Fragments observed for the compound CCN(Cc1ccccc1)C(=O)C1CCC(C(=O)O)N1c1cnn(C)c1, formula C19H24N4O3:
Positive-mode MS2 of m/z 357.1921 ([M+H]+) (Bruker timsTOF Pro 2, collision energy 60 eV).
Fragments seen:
80.049 (61, C5H6N+), 83.060 (51, C4H7N2+), 107.047 (36), 107.061 (61, C6H7N2+), 108.056 (551, C5H6N3+), 121.075 (124), 131.060 (38, C8H7N2+), 134.071 (152, C7H8N3+), 148.087 (999, C8H10N3+), 166.100 (134, C8H12N3O+), 176.079 (62), 194.094 (176, C9H12N3O2+)
